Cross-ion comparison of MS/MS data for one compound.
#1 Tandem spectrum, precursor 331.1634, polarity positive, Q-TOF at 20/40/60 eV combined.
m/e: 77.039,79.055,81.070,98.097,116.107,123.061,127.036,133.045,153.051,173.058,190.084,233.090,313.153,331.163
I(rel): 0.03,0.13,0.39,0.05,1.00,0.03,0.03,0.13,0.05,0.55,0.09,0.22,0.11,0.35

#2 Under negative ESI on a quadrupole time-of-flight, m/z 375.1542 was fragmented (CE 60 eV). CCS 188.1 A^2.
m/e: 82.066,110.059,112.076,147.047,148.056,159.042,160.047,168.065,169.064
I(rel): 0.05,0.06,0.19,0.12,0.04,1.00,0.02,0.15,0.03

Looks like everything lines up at 330.1561 from 331.1634 as [M+H]+; 330.1560 from 375.1542 as [M+HCOO]- neutral.
Neutral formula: C16H21F3N2O2
Peak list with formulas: from the [M+H]+ precursor, 313.153 C16H20F3N2O+; 233.090 C10H12F3N2O+; 173.058 C9H8F3+; 116.107 C6H14NO+; 81.070 C6H9+
Suggested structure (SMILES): Cc1cc(C(F)(F)F)ccc1CNC(=O)NC1CCC(CO)C1
